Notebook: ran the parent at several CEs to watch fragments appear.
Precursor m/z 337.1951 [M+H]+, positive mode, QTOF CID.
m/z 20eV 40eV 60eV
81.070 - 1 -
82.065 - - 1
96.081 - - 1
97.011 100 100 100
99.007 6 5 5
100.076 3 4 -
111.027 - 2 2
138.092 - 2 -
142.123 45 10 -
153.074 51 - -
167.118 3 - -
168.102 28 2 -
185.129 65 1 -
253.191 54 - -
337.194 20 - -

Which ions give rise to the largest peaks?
253.191 C14H25N2O2+; 185.129 C9H17N2O2+; 168.102 C9H14NO2+; 153.074 C9H13S+; 142.123 C8H16NO+; 97.011 C5H5S+
Which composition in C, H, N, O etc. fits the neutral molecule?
C18H28N2O2S
What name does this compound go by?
2-cyclopropyl-2-methyl-N-[3-methyl-1-(thiophen-2-yl)butyl]morpholine-4-carboxamide
Structure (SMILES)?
CC(C)CC(NC(=O)N1CCOC(C)(C2CC2)C1)c1cccs1
